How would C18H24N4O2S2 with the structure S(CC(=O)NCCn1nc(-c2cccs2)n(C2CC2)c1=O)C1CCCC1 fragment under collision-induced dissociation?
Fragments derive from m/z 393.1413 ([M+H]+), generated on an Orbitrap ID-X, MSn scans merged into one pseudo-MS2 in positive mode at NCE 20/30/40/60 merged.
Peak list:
234.069 <100.0>; 251.096 <52.4>;
110.006 <51.1>; 186.095 <21.2>;
150.037 <16.8>; 393.142 <15.9>;
151.032 <15.7>; 118.032 <14.3>;
325.079 <12.0>; 108.998 <9.9>;
193.030 <6.4>; 67.054 <6.0>;
208.054 <5.9>; 69.070 <5.3>;
42.034 <5.3>; 79.054 <4.6>;
68.979 <3.5>; 85.052 <3.5>;
44.049 <2.9>; 46.995 <2.9>
